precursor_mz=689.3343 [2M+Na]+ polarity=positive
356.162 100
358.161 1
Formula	C14H27N3O4S
Instrument	Bruker timsTOF Pro 2
Collision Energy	40 eV
Ccs	248.0
